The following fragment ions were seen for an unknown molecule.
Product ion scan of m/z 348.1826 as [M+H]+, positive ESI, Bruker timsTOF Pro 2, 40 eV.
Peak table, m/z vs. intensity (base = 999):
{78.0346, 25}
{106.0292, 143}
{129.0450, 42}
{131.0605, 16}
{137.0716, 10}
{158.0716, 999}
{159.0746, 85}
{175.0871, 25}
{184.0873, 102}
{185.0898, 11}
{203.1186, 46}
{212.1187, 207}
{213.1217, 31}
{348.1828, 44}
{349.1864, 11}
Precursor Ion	C20H22N5O+
Formula	C20H21N5O
Smiles	CN(C(=O)c1cccnc1)C1CCN(c2ncnc3ccccc23)CC1
